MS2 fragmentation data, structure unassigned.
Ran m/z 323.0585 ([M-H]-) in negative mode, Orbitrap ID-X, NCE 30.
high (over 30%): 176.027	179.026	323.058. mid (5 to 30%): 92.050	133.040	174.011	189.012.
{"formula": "C18H13ClN2O2", "smiles": "O=C1NN(c2ccccc2)C(=O)C1=CC=Cc1ccccc1Cl", "name": "CPYPP"}
